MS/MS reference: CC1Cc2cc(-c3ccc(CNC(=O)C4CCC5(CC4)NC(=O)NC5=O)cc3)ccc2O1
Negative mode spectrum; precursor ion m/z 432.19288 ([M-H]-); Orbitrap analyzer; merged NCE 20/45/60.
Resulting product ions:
m_z=41.99807; abundance=0.476; id=CNO-,
m_z=48.02290; abundance=0.025,
m_z=61.98779; abundance=0.102,
m_z=94.02933; abundance=0.047; id=C5H4NO-,
m_z=95.01333; abundance=0.073; id=C5H3O2-,
m_z=124.07626; abundance=0.031; id=C7H10NO-,
m_z=137.04027; abundance=0.050,
m_z=138.01883; abundance=0.045,
m_z=139.00304; abundance=0.119,
m_z=149.07155; abundance=0.056; id=C8H9N2O-,
m_z=167.08171; abundance=0.071; id=C8H11N2O2-,
m_z=193.06061; abundance=0.062; id=C9H9N2O3-,
m_z=210.08756; abundance=0.022; id=C9H12N3O3-,
m_z=292.13356; abundance=0.033; id=C19H18NO2-,
m_z=361.19205; abundance=0.043; id=C23H25N2O2-,
m_z=432.19304; abundance=1.000; id=C25H26N3O4-
